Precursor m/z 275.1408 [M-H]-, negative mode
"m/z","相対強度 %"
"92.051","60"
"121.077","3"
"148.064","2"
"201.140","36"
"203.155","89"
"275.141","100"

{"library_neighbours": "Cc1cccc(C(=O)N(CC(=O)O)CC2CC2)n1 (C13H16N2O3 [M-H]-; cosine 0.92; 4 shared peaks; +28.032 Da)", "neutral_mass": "276.1474", "formula": "C15H20N2O3", "fragments": "203.155 C13H19N2-; 201.140 C13H17N2-; 121.077 C7H9N2-; 92.051 C6H6N-", "rdbe": "7", "smiles": "C1CCCCC1N(CC(=O)O)C(=O)c1cccc(C)n1", "name": "2-[N-cyclohexyl-1-(6-methylpyridin-2-yl)formamido]acetic acid", "instrument": "Bruker timsTOF Pro 2", "collision_energy": "20/40/60 eV combined", "ccs": "174.1"}
